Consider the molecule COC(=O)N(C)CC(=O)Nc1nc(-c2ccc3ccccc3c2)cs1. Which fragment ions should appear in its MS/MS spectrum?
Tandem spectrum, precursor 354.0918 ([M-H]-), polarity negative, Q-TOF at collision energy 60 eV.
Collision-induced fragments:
dominant (> 30 %): 223.034 183.027 138.031 110.036
intermediate (5–30 %): 288.079 224.052 210.038 191.061 170.055
minor (≤ 5 %): 260.081 225.050 218.071 217.075 170.059
